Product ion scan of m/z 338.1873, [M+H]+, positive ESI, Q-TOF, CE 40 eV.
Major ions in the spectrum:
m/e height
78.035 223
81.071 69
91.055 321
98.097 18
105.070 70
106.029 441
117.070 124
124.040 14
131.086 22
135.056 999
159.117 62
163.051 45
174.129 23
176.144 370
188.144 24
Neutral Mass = 337.1790
Precursor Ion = C20H24N3O2+
Fragments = 176.144 C12H18N+; 135.056 C7H7N2O+; 106.029 C6H4NO+; 91.055 C7H7+; 78.035 C5H4N+
Formula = C20H23N3O2
Rdbe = 11
Groups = amide; benzene ring; pyridine; piperidine
Smiles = CC1(c2ccccc2)CCCN(C(=O)CNC(=O)c2ccccn2)C1
